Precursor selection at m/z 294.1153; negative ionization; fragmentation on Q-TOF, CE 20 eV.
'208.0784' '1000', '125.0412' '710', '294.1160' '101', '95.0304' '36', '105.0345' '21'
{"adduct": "[M-H]-", "neutral_mass": "295.1220", "formula": "C15H18FNO4", "fragments": "208.0784 C11H11FNO2-, 125.0412 C7H6FO-, 95.0304 C6H4F-", "groups": "carboxylic acid, amide, methoxy, benzene ring, aryl fluoride", "smiles": "COc1cccc(C(=O)N(CC(C)C(=O)O)C2CC2)c1F", "name": "3-[N-cyclopropyl-1-(2-fluoro-3-methoxyphenyl)formamido]-2-methylpropanoic acid"}
